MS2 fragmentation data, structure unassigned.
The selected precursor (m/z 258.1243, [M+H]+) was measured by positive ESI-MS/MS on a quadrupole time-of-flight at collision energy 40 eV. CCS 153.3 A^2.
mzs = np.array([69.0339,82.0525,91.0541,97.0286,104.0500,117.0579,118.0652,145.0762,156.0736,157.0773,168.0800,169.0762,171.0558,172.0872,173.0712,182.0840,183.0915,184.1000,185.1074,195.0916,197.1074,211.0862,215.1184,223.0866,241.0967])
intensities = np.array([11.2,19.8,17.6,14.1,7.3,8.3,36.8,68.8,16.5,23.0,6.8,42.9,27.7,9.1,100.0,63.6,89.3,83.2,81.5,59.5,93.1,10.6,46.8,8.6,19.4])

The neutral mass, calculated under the [M+H]+ assumption, is 258.1243 - 1.0073 = 257.1170 Da.
Formula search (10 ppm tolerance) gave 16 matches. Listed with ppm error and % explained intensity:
C6H17ClFN7O +1.2 ppm, 36%
C11H16FN3O3 -2.1 ppm, 59%
C14H15N3O2 +2.3 ppm, 97%
C7H12FN9O +8.3 ppm, 77%
Discriminating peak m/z 197.1074: C14H15N3O2 explains as C13H13N2+; C7H12FN9O has no candidate.
Of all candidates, C14H15N3O2 explains the product ions best (+2.3 ppm, RDBE 9).
Fragment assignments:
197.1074 C13H13N2+, loss of CH3NO2
185.1074 C12H13N2+, loss of C2H3NO2
184.1000 C12H12N2+, loss of C2H4NO2
183.0915 C12H11N2+, loss of C2H5NO2
173.0712 C10H9N2O+, loss of C4H7NO
For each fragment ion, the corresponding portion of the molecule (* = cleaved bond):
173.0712 *OC(*)c1nccn1-c1ccccc1
The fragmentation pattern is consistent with c1ccccc1-n1ccnc1C1OCCC1C(N)=O, formula C14H15N3O2.
